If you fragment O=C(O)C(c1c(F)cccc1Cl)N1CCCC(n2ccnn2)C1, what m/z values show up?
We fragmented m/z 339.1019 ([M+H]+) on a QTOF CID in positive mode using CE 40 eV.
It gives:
83.073 [9][C5H9N+] 84.082 [47][C5H10N+] 124.100 [5] 138.995 [8][C7H4ClO+] 143.006 [8][C7H5ClF+] 158.017 [9][C7H6ClFN+] 159.001 [100][C7H5ClFO+] 166.990 [5][C8H4ClO2+] 170.017 [22][C8H6ClFN+] 186.996 [7][C8H5ClFO2+] 188.028 [7][C8H8ClFNO+] 216.023 [5][C9H8ClFNO2+] 224.064 [7][C12H12ClFN+] 226.080 [9][C12H14ClFN+] 242.074 [4][C12H14ClFNO+] 270.070 [15][C13H14ClFNO2+]
CCS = 168.8
